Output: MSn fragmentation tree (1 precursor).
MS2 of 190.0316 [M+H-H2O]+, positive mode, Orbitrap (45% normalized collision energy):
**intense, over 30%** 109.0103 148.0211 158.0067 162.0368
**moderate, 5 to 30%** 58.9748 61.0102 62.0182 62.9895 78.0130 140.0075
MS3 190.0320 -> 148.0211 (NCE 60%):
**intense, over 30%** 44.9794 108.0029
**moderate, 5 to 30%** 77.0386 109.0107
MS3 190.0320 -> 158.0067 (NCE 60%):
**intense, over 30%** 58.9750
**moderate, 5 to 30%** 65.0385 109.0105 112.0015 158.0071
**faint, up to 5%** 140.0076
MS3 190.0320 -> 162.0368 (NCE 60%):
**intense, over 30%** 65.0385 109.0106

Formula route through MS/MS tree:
C10H8NOS+ -(C2H2O)-> C8H6NS+
C10H8NOS+ -(CH4O)-> C9H4NS+
C10H8NOS+ -(CO)-> C9H8NS+
What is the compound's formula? C10H9NO2S. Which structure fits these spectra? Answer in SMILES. O=C(O)CCc1nc2ccccc2s1.
